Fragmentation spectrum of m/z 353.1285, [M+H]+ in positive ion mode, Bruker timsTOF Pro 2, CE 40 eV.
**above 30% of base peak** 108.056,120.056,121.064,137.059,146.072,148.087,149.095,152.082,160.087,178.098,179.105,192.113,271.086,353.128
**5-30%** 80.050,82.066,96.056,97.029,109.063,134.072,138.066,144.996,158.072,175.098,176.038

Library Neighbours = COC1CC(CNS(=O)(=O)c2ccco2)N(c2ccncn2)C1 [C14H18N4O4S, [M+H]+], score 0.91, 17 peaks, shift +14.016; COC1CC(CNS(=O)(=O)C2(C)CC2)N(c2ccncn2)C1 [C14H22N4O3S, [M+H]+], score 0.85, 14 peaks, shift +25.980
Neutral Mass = 352.1205
Candidate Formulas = C15H20N4O4S (+2.0 ppm), C17H27Cl2FS (+5.0 ppm), C13H23ClFN4O2P (-5.4 ppm); 88 CHNOPSFCl formulas within 10 ppm
Formula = C15H20N4O4S
Fragments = 192.113 C10H14N3O+, 160.087 C9H10N3+, 152.082 C7H10N3O+, 146.072 C8H8N3+, 120.056 C6H6N3+
Name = N-{[(2R,4R)-4-methoxy-1-(pyrimidin-4-yl)pyrrolidin-2-yl]methyl}-5-methylfuran-2-sulfonamide
Smiles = COC1CC(CNS(=O)(=O)c2ccc(C)o2)N(c2ccncn2)C1
